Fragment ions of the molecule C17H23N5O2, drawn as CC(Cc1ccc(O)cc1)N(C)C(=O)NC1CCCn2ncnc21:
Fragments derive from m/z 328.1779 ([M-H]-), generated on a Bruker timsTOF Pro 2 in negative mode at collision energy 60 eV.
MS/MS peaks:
68.026|1.000 95.036|0.325 106.042|0.853 107.052|0.096 120.058|0.111 133.066|0.285 164.109|0.544
